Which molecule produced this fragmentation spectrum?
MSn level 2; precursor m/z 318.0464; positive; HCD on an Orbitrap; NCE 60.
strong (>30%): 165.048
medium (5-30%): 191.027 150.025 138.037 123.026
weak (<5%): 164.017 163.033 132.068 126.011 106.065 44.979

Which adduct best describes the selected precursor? [M+H]+. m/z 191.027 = C9H7N2OS+. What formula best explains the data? C15H12ClN3OS. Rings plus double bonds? 11. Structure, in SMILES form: Cc1cccc2sc(NC(=O)Nc3ccc(Cl)cc3)nc12.
